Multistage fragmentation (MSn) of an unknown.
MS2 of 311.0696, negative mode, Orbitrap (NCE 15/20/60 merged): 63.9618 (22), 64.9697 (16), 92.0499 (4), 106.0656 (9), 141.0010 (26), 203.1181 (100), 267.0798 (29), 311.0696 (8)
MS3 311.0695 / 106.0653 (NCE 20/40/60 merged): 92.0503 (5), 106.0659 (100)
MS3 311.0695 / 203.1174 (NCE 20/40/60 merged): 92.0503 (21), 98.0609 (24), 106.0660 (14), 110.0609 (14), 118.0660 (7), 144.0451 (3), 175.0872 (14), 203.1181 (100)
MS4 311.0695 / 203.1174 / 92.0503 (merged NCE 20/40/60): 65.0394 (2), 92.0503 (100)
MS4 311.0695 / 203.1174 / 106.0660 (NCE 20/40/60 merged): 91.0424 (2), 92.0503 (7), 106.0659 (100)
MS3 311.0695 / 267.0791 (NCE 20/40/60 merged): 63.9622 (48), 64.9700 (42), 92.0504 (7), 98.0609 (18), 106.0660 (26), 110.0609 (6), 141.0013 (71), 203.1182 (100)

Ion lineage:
C13H15N2O5S-, minus CO2 gives C12H15N2O3S-
Which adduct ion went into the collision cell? [M-H]-
State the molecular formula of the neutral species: C13H16N2O5S
Structure, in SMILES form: CNC(=O)C1CCCN1S(=O)(=O)c1ccccc1C(=O)O
